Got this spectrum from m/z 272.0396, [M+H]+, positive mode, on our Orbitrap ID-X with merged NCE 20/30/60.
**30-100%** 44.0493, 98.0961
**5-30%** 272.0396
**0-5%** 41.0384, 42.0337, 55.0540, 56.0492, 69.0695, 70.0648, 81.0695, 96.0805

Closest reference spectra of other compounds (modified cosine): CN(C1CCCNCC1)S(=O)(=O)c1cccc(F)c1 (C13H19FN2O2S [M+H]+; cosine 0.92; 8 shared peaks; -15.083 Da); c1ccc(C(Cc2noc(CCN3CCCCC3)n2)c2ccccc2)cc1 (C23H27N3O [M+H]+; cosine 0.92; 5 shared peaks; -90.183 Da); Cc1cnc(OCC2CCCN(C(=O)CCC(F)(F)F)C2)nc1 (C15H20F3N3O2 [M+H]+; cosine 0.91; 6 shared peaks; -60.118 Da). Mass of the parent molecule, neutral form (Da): 271.0320. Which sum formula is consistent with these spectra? C10H14BrN3O. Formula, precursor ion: C10H15BrN3O+. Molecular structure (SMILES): C1CCNCC1COc1ncc(Br)cn1.
